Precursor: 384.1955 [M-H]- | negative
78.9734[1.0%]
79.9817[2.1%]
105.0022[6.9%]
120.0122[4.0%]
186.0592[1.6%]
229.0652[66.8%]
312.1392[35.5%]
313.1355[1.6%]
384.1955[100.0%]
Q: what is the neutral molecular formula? C18H31N3O4S
PRECURSOR_FORMULA: C18H30N3O4S-
Which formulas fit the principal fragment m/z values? 312.1392 C14H22N3O3S-, 229.0652 C9H13N2O3S-, 120.0122 C3H6NO2S-, 105.0022 C3H5O2S-
List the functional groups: sulfonamide, urea, piperidine
Translate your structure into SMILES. O=C(NC1CCCN(S(=O)(=O)C2CC2)C1)N1CCCC(OC2CCC2)C1
MS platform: Bruker timsTOF Pro 2
Which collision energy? 20/40/60 eV combined
Collision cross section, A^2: 194.1
